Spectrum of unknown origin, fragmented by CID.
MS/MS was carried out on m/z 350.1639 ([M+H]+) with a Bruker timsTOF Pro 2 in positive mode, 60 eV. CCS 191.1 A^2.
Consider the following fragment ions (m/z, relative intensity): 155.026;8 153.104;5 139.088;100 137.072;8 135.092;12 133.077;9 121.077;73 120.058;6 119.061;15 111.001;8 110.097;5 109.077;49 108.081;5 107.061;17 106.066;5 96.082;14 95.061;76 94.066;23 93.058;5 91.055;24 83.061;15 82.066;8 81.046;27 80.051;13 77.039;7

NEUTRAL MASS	349.1557
PRECURSOR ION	C18H25ClN3O2+
FRAGMENTS	139.088 C7H11N2O+; 109.077 C6H9N2+; 95.061 C5H7N2+; 91.055 C7H7+; 81.046 C4H5N2+
FORMULA	C18H24ClN3O2
RDBE	8
GROUPS	alcohol; tertiary amine; benzene ring; piperidine; pyrazole; aryl chloride
NAME	2-(5-{1-[2-(4-chlorophenoxy)ethyl]piperidin-4-yl}-1H-pyrazol-1-yl)ethan-1-ol
SMILES	OCCn1nccc1C1CCN(CCOc2ccc(Cl)cc2)CC1
